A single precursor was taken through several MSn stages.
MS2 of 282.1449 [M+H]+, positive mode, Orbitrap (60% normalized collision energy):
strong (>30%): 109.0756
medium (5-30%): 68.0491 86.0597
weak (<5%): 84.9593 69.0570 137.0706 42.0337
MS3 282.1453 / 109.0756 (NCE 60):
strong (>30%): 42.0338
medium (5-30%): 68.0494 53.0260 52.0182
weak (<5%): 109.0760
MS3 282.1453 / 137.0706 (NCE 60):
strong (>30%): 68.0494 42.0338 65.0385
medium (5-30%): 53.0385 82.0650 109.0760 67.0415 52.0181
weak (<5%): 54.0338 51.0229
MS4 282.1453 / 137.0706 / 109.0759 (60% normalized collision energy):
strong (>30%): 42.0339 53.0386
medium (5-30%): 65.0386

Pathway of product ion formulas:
C13H20N3O4+, minus C7H11NO4 gives C6H9N2+
C13H20N3O4+, minus C6H11NO3 gives C7H9N2O+, minus CO gives C6H9N2+
What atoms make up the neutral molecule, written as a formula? C13H19N3O4
Give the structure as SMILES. Cc1n[nH]c(C)c1CC(=O)N1CCOC(CC(=O)O)C1
